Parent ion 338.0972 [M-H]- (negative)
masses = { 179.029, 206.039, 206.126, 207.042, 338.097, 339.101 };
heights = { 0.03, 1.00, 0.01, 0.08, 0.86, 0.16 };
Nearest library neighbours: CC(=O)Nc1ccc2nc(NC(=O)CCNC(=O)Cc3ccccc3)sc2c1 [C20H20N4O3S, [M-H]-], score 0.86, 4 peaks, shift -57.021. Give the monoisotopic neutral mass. 339.1041. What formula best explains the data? C18H17N3O2S. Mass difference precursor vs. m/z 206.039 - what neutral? C9H8O. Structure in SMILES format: CC(=O)Nc1ccc2nc(NC(=O)Cc3ccc(C)cc3)sc2c1. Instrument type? Bruker timsTOF Pro 2. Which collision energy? 20 eV. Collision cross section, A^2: 190.9.
